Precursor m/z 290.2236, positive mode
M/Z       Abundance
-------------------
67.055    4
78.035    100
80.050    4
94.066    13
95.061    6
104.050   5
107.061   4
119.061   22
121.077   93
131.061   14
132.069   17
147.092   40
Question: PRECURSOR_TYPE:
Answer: [M+H]+
Question: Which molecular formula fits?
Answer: C17H27N3O
Question: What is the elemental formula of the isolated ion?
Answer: C17H28N3O+
Question: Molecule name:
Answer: 1-cyclohexyl-2-[4-(pyridin-2-yl)piperazin-1-yl]ethan-1-ol
Question: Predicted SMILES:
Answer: c1ccc(N2CCN(CC(O)C3CCCCC3)CC2)nc1
Question: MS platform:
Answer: Bruker timsTOF Pro 2
Question: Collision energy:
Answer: 60 eV
